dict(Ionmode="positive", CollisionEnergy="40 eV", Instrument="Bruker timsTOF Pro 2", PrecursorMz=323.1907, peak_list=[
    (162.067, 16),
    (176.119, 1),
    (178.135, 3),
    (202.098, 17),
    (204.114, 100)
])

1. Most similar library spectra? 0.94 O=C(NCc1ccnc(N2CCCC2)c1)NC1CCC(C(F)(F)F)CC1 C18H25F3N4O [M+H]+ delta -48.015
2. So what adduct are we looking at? [M+H]+
3. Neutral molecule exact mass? 322.1827
4. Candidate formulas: C16H26N4OS (+2.1 ppm), C13H24F2N4O3 (+5.5 ppm), C18H27ClN2O (+6.9 ppm), C18H24F2N2O (-7.0 ppm), C13H30N4OS2 (-8.3 ppm); 23 CHNOPSFCl formulas within 10 ppm
5. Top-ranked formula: C16H26N4OS
6. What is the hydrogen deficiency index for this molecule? 6
7. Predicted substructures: urea, thioether, pyridine, pyrrolidine
8. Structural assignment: CCC(CSC)NC(=O)Nc1ccc(N2CCCC2)nc1C
